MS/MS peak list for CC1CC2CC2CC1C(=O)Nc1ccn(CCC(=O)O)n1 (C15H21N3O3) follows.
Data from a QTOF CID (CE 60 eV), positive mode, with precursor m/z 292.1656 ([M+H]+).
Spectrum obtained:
S (30-100%): 84.0561,96.0564
M (5-30%): 77.0396,79.0547,81.0701,82.0403,91.0549,109.1016,110.0355,120.0564,122.0358
W (0-5%): 67.0546,93.0701,94.0408,107.0859,138.0657,192.0764
